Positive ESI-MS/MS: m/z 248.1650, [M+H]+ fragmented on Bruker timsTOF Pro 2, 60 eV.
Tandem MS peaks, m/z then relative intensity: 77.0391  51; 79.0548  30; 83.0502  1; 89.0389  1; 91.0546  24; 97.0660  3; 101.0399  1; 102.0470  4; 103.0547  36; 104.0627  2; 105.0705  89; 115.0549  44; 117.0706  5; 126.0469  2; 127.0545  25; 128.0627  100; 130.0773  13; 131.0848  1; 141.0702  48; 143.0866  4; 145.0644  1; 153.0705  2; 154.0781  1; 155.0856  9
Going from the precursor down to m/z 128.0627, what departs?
C5H14NO2
Marker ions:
77.0391 = phenyl
Candidate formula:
C15H21NO2
Deduced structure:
CC(=O)NCC1(c2ccccc2C)CCOCC1
Best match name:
N-{[4-(2-methylphenyl)oxan-4-yl]methyl}acetamide
